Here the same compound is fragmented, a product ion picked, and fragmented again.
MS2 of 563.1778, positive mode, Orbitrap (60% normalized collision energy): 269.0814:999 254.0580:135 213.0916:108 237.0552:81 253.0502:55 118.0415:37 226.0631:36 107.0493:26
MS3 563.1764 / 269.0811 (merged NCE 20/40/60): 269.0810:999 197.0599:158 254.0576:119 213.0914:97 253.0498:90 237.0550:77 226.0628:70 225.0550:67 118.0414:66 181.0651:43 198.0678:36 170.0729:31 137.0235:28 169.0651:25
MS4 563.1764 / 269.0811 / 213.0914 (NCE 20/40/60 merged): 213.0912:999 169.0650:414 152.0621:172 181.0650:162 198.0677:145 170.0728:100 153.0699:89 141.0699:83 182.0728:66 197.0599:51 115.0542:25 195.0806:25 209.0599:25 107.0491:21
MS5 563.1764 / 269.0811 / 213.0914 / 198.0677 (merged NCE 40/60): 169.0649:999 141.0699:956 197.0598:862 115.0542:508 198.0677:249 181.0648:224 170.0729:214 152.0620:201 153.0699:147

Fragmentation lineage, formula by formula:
C27H31O13+, minus C11H18O9 gives C16H13O4+, minus C2O2 gives C14H13O2+, minus CH3 gives C13H10O2+
What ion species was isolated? [M+H]+. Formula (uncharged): C27H30O13. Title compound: Glycyroside. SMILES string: COc1ccc(-c2coc3cc(OC4OC(CO)C(O)C(O)C4OC4OCC(O)(CO)C4O)ccc3c2=O)cc1.
